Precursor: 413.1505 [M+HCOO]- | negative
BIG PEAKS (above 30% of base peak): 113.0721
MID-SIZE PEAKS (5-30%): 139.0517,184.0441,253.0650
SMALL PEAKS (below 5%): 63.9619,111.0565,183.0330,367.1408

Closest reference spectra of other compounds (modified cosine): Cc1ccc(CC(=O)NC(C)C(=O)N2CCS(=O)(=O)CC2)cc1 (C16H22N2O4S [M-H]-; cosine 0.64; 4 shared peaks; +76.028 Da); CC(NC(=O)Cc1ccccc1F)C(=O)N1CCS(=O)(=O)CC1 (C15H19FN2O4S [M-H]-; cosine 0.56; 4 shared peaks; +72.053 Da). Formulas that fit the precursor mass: C16H24N4O4S (+1.3 ppm), C14H26F2N4OS2 (+1.9 ppm), C16H25ClN6S (-7.3 ppm); 81 CHNOPSFCl formulas within 10 ppm. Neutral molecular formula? C16H24N4O4S. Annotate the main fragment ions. 253.0650 C11H13N2O3S-, 184.0441 C8H10NO2S-, 113.0721 C5H9N2O-. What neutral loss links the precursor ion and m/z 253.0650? C6H12N2O3. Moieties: lactam; sulfonamide; urea; benzene ring. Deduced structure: CC(NC(=O)NCC1CCC(=O)N1)c1ccc(S(=O)(=O)N(C)C)cc1. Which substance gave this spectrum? 1-{1-[4-(dimethylsulfamoyl)phenyl]ethyl}-3-{[(2S)-5-oxopyrrolidin-2-yl]methyl}urea. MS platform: Bruker timsTOF Pro 2. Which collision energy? 40 eV. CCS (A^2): 193.8.
